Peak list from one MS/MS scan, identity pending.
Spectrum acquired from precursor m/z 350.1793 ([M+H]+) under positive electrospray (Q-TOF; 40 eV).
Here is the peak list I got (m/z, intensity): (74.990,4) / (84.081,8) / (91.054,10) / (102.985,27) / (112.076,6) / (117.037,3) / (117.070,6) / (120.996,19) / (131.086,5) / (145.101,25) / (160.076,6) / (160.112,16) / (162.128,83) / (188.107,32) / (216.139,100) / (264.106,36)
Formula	C19H27NO3S
Smiles	c1cccc(C2CCN(C(=O)CCS(=O)(=O)C3CCCC3)CC2)c1
